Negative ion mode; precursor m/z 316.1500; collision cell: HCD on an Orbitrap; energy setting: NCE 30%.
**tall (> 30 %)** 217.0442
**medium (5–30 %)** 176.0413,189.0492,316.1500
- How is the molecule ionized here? [M-H]-
- Which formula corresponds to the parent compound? C17H23N3OS
- Enter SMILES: C(Sc1nc2cc(C)c(C)cc2[nH]1)C(=O)N1CCCCCC1
